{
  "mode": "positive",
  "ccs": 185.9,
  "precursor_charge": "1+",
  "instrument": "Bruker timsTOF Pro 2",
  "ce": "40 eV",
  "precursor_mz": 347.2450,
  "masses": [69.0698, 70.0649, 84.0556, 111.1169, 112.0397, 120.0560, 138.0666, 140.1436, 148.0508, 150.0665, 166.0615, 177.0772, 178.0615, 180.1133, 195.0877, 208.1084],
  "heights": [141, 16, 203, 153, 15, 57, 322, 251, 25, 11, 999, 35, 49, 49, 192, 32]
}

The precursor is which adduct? [M+H]+. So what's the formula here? C19H30N4O2. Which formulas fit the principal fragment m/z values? 195.0877 C8H11N4O2+; 166.0615 C7H8N3O2+; 140.1436 C9H18N+; 138.0666 C6H8N3O+; 84.0556 C3H6N3+. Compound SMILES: CC1CCCC(N2CC(C(=O)Nc3ccnn3C(C)C)CC2=O)C1C. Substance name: 1-(2,3-dimethylcyclohexyl)-5-oxo-N-[1-(propan-2-yl)-1H-pyrazol-5-yl]pyrrolidine-3-carboxamide.
